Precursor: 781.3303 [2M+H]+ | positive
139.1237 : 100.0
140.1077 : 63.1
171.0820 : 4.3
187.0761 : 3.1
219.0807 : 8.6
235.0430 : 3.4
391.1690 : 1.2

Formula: C20H26N2O4S
Fragments: 171.0820 C12H11O+; 140.1077 C8H14NO+; 139.1237 C8H15N2+
Groups: lactam, sulfonamide, benzene ring
Smiles: O(CC)c1ccc(S(=O)(=O)NCC(C)N2CCCCC2=O)c2ccccc12
Instrument: Bruker timsTOF Pro 2
Collision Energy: 60 eV
Ccs: 276.1
